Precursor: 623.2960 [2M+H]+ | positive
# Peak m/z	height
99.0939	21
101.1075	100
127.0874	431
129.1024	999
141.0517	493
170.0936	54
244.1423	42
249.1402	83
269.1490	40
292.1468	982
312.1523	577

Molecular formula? C15H19F2N3O2
For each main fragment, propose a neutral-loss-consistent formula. 312.1523 C15H20F2N3O2+, 249.1402 C14H18FN2O+, 129.1024 C6H13N2O+, 127.0874 C6H11N2O+, 101.1075 C5H13N2+
Unsaturation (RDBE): 7
functional_groups: lactam; urea; benzene ring; piperazine
SMILES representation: CC1CN(C(=O)NCc2ccc(C(F)F)cc2)CC(=O)N1C
Instrument: Bruker timsTOF Pro 2
CE: 40 eV
CCS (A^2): 230.8
